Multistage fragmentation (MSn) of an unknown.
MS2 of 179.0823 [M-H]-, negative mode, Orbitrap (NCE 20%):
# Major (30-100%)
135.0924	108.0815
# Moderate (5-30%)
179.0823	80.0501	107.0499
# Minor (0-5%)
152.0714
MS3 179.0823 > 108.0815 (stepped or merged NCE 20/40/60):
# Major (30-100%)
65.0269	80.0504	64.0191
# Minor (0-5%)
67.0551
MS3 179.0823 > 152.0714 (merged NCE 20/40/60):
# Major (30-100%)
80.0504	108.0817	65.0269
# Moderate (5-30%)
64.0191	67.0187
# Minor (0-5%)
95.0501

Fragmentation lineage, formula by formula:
C9H11N2O2- -(CHN)-> C8H10NO2-
Formula	C9H12N2O2
Smiles	Cn1ncc(C2CCC2)c1C(=O)O
Name	4-cyclobutyl-1-methyl-1H-pyrazole-5-carboxylic acid
